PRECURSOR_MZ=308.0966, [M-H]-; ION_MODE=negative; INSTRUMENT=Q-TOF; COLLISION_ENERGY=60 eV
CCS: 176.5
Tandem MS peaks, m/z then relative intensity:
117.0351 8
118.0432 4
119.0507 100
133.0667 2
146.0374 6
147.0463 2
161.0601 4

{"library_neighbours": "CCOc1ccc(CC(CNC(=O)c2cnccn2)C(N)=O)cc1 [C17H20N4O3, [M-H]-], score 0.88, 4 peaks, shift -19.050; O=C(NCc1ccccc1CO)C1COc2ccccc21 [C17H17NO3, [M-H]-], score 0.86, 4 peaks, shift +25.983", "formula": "C15H19NO4S", "groups": "carboxylic acid, amide, methoxy, thioether, benzene ring", "smiles": "COc1ccc(CCC(=O)NC2(C(=O)O)CCSC2)cc1"}
